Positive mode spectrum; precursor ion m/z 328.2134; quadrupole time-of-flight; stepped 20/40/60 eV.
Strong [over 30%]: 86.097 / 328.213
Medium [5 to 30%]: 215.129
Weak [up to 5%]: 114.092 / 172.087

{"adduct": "[M+H]+", "formula": "C18H25N5O", "smiles": "CCN(CC)CC(=O)N1CCN(c2nncc3ccccc23)CC1"}
